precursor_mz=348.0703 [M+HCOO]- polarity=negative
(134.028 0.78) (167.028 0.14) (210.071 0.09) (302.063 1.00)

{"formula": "C11H17N3O3S2", "precursor_ion": "C12H18N3O5S2-", "fragments": "302.063 C11H16N3O3S2-, 167.028 C7H7N2OS-, 134.028 C4H8NO2S-", "neutral_losses": "CH2O2 (formic acid from the adduct) to 302.063", "smiles": "c1(C)nc(CCNC(=O)N2CCS(=O)(=O)CC2)cs1", "instrument": "Bruker timsTOF Pro 2", "collision_energy": "stepped 20/40/60 eV", "ccs": "175.2"}
